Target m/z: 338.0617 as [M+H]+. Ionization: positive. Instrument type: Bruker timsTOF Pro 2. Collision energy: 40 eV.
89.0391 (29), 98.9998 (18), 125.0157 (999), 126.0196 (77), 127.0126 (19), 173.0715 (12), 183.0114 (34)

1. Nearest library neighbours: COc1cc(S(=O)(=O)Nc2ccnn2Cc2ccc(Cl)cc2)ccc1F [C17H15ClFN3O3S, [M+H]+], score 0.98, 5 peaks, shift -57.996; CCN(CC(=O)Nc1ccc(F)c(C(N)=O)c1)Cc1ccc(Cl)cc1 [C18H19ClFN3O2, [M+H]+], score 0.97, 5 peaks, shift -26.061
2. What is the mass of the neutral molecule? 337.0539
3. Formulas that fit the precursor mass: C9H16ClN7OS2 (-0.6 ppm), C16H16ClNO3S (+1.4 ppm), C12H17FNO5PS (-1.4 ppm), C12H16ClNO8 (-6.0 ppm), C8H13Cl2N9O2 (-7.4 ppm); 101 CHNOPSFCl formulas within 10 ppm
4. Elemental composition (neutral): C16H16ClNO3S
5. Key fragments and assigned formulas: 183.0114 C8H7O3S+, 125.0157 C7H6Cl+
6. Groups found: amide; sulfone; benzene ring; aryl chloride
7. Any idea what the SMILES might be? CN(Cc1cccc(Cl)c1)C(=O)c1cccc(S(C)(=O)=O)c1
